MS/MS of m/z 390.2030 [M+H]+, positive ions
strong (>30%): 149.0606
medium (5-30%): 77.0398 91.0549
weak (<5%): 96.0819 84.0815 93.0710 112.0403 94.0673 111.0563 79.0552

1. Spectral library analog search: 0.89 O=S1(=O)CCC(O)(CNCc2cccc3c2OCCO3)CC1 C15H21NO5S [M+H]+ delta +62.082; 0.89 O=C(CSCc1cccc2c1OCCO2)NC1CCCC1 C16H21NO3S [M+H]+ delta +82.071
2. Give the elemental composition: C20H27N3O5
3. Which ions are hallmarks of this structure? 84.0815 = tetrahydropyridinium (piperidine type)
4. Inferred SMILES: O=C1NCCC1C(=O)NCC1(O)CCN(C(=O)c2occ3c2CCCC3)CC1
5. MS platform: Bruker timsTOF Pro 2
6. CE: 60 eV
7. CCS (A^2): 195.9
